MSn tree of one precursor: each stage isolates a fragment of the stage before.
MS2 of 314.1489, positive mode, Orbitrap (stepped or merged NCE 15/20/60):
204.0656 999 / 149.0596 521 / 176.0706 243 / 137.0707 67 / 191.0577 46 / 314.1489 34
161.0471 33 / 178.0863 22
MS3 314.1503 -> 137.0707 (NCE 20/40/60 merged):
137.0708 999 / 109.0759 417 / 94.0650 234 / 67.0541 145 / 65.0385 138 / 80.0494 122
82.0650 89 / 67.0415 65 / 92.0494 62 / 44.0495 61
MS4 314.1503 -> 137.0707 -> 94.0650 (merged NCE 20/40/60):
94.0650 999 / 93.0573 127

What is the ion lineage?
C17H20N3O3+ -(C10H11NO2)-> C7H9N2O+ -(CHNO)-> C6H8N+
Adduct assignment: [M+H]+
Deduce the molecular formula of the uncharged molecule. C17H19N3O3
Output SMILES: COc1cc2cc(C(=O)NCCn3cccc3)[nH]c2cc1OC
